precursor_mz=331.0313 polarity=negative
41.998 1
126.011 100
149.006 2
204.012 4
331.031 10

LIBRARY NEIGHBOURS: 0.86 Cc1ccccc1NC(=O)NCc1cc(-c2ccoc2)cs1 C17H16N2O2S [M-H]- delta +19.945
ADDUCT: [M-H]-
CANDIDATE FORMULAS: C16H13ClN2O2S (-0.2 ppm), C7H15ClFN6O2PS (-0.5 ppm), C11H10F2N4O4S (-1.5 ppm), C13H8N4O7 (-2.2 ppm), C11H13ClF4N2OS (+3.8 ppm); 52 CHNOPSFCl formulas within 5 ppm
FORMULA: C16H13ClN2O2S
FRAGMENTS: 204.012 C10H6NO2S-; 126.011 C6H5ClN-
SMILES: O=C(NCc1cc(-c2ccco2)cs1)Nc1ccccc1Cl
INSTRUMENT: Orbitrap ID-X
COLLISION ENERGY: 15% (normalized)
